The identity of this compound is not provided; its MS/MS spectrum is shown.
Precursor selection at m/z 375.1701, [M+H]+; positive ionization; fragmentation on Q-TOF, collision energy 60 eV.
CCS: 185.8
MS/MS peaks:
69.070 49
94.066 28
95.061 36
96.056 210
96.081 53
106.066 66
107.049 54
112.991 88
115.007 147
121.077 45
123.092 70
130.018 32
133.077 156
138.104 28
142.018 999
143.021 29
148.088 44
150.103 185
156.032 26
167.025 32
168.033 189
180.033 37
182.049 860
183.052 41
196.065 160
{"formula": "C18H23ClN6O", "smiles": "O=C(Nc1c[nH]nc1C1CCCN(c2ncc(Cl)cn2)C1)C1CCCC1"}
